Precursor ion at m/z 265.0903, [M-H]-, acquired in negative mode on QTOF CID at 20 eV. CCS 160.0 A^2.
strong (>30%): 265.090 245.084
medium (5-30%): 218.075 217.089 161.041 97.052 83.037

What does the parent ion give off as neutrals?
FH (hydrogen fluoride) to 245.084
Based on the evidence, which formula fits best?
C12H12F2N4O
Enter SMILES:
Cn1cnnc1NC(=O)CCc1cc(F)ccc1F
